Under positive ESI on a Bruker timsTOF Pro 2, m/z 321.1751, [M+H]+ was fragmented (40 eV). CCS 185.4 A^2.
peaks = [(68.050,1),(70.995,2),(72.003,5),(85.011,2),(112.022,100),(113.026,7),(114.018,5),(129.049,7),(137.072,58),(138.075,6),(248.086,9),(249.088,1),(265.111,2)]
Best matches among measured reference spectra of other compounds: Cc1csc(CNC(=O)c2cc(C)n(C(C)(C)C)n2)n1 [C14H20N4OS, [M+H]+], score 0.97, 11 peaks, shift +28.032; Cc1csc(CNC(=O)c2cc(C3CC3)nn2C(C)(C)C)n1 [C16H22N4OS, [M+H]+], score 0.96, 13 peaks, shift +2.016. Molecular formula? C16H24N4OS. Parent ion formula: C16H25N4OS+. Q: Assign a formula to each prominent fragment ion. 248.086 C12H14N3OS+, 137.072 C7H9N2O+, 129.049 C5H9N2S+, 112.022 C5H6NS+. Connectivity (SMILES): Cc1csc(CNC(=O)c2cc(C(C)C)n(C(C)(C)C)n2)n1.
